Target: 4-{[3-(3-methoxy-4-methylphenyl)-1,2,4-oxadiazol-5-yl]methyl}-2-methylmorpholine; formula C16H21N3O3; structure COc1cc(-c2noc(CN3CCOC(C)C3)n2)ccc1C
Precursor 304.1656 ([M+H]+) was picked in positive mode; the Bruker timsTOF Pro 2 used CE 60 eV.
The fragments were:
70.066 / 19 = C4H8N+
72.081 / 5 = C4H10N+
81.058 / 4 = C5H7N+
84.044 / 2 = C4H6NO+
84.081 / 37 = C5H10N+
86.097 / 7 = C5H12N+
96.082 / 21 = C6H10N+
99.069 / 18 = C5H9NO+
114.092 / 100 = C6H12NO+
Ion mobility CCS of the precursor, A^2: 180.2
